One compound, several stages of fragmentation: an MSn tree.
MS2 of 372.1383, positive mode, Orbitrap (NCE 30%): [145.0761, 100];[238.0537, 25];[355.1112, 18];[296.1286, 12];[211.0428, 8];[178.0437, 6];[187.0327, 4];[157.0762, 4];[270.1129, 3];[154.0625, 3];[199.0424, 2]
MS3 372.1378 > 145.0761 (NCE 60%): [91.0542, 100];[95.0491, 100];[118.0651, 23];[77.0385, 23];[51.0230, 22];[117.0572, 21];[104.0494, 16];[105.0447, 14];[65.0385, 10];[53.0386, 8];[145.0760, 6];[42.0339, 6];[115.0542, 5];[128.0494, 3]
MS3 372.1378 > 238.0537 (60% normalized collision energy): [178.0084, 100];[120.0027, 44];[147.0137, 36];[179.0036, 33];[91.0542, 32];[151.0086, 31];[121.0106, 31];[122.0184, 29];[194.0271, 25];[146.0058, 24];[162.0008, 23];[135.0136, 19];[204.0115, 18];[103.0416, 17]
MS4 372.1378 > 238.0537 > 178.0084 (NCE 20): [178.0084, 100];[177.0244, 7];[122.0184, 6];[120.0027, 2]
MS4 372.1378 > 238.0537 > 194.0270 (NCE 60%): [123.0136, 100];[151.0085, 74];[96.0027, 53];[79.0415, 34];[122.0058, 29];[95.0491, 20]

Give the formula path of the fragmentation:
C19H22N3O3S+ -(C10H13NO3S)-> C9H9N2+
C19H22N3O3S+ -(C8H10N2)-> C11H12NO3S+ -(C2H4O)-> C9H8NO2S+
What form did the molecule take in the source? [M+H]+
Neutral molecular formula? C19H21N3O3S
Which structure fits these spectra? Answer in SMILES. c1(OC)cc(C2CC(c3ccccc3)=NN2C(N)=S)cc(OC)c1OC
